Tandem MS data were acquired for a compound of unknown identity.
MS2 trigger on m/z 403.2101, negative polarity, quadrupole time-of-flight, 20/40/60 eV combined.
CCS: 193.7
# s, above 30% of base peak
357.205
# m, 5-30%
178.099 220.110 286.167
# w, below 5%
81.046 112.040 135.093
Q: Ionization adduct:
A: [M+HCOO]-
Q: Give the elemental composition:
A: C18H26N6O2
Q: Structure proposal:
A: CCN1C(=O)CCC(C(=O)NCc2cn(C)nc2C)C1c1ccnn1C
